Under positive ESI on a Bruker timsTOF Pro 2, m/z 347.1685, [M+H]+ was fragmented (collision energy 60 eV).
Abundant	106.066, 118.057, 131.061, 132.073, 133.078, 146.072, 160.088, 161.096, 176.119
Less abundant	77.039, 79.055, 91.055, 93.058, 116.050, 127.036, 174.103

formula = C18H20F2N4O
smiles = CN(C)c1ccc(C2CCCN2C(=O)Cc2cc(F)ccc2F)nn1
